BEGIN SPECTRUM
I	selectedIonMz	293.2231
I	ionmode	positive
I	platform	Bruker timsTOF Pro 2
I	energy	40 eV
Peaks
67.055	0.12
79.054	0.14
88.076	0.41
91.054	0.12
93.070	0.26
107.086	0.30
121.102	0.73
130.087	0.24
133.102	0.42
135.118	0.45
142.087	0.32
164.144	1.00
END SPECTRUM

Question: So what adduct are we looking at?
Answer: [M+H]+
Question: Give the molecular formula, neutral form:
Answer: C17H28N2O2
Question: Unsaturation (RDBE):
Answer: 5
Question: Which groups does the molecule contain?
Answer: amide, secondary amine, morpholine
Question: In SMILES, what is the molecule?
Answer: O=C(CCNC1CC2CC1C1CCCC21)N1CCOCC1
